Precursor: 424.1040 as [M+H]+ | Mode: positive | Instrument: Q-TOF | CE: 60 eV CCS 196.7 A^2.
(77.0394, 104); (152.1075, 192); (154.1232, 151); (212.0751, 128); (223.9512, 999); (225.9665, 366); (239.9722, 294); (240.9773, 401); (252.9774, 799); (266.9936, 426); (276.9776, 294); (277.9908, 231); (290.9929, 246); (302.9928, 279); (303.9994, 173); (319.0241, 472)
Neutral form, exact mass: 423.0958
Assigned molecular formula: C19H23BrFN3O2
PRECURSOR_FORMULA: C19H24BrFN3O2+
Molecular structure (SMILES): OC1(CN2CCOCC2)CCN(c2ccc3cc(Br)c(F)cc3n2)CC1
